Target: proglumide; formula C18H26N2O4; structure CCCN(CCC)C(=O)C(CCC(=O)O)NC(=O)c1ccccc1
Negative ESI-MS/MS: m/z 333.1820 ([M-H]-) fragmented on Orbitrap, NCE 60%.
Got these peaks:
big peaks, >30% | 116.050 [C8H6N-]	121.029	160.040 [C9H6NO2-]
mid-size peaks, 5-30% | 41.998 [CNO-]	71.013 [C3H3O2-]	132.045 [C8H6NO-]	170.060 [C11H8NO-]
